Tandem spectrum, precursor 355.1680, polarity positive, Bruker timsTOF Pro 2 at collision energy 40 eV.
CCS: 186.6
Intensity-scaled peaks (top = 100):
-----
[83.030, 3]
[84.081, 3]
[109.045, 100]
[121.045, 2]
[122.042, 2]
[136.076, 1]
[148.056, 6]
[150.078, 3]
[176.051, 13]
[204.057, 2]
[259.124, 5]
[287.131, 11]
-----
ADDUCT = [M+H]+
NEUTRAL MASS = 354.1604
FORMULA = C18H19FN6O
FRAGMENTS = 287.131 C15H16FN4O+; 109.045 C7H6F+
SMILES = N1(C(=O)c2cn(Cc3cccc(F)c3)nn2)CCCC1Cn1ccnc1
